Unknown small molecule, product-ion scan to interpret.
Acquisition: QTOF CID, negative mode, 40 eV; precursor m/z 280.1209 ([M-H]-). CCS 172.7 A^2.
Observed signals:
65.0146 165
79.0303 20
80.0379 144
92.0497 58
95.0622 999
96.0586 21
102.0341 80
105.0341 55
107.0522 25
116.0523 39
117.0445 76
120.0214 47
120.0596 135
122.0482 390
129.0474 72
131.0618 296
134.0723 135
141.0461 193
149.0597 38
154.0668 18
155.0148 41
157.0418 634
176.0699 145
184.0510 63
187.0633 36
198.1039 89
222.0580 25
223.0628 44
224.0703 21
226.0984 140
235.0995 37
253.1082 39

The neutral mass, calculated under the [M-H]- assumption, is 280.1209 + 1.0073 = 281.1282 Da.
For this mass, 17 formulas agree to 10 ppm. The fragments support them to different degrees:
C7H17ClFN9 +0.8 ppm, 75%
C15H15N5O +1.8 ppm, 95%
C12H16FN5O2 -2.2 ppm, 96%
C13H20N3O2P -4.0 ppm, 88%
Tied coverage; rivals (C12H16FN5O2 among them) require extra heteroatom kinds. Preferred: C15H15N5O, +1.8 ppm, RDBE 11.
Product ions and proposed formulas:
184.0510 C10H6N3O-, loss of C5H8N2
141.0461 C9H5N2-, loss of C6H9N3O
95.0622 C5H7N2-, loss of C10H7N3O
80.0379 C4H4N2-, loss of C11H10N3O
65.0146 C3HN2-, loss of C12H13N3O
Structure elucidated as CCc1cc(C(=O)Nc2cnn(-c3ccccc3)c2)[nH]n1; its formula is C15H15N5O.
